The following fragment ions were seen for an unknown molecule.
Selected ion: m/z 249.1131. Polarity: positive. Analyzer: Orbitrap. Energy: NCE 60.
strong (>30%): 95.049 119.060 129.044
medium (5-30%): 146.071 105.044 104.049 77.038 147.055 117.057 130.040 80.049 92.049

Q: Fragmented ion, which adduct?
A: [M+H]+
Q: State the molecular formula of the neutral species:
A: C15H12N4
Q: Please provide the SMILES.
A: Cc1nc2ccccc2nc1N=Nc1ccccc1
